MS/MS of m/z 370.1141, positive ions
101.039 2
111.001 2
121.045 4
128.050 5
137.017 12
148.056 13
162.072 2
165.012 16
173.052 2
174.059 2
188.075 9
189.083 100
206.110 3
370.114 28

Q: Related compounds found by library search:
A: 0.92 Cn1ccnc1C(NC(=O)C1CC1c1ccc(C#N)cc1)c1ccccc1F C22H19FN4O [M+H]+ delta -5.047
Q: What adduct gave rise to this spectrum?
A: [M+H]+
Q: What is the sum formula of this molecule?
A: C18H16FN5OS
Q: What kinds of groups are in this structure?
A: amide, benzene ring, imidazole, thiazole, aryl fluoride
Q: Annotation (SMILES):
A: c1csc2nc(CC(=O)NC(c3ccccc3F)c3nccn3C)cn12
Q: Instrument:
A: Bruker timsTOF Pro 2
Q: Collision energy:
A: stepped 20/40/60 eV
Q: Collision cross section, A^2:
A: 180.2
